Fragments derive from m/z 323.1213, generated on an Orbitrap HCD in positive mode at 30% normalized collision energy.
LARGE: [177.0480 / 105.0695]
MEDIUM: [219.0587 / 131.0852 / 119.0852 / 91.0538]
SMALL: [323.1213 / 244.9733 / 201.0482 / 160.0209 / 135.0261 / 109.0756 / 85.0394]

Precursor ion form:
[M+H]+
Assign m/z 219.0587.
C11H11N2OS+
Empirical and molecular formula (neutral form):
C19H18N2OS
What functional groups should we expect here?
amide, benzene ring, thiophene
Annotated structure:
CC(CC=NNC(=O)c1csc2ccccc12)c1ccccc1
